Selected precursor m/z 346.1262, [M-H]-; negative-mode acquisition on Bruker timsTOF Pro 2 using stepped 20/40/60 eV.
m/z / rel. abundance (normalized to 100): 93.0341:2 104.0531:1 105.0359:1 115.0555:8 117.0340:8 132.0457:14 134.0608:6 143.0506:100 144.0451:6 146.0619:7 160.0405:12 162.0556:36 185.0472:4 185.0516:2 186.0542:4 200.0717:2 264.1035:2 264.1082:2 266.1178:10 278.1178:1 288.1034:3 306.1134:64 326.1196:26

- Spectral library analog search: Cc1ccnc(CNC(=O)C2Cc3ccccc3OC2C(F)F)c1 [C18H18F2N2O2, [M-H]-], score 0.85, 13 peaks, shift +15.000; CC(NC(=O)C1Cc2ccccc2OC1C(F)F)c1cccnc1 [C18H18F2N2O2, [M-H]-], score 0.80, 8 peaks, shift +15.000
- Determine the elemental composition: C19H19F2NO3
- Fragment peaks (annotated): 326.1196 C19H17FNO3-, 306.1134 C19H16NO3-, 266.1178 C17H16NO2-, 162.0556 C9H8NO2-, 160.0405 C9H6NO2-, 143.0506 C10H7O-, 132.0457 C8H6NO-, 115.0555 C9H7-
- Best-matching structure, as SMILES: OCc1cccc(CNC(=O)C2Cc3ccccc3OC2C(F)F)c1
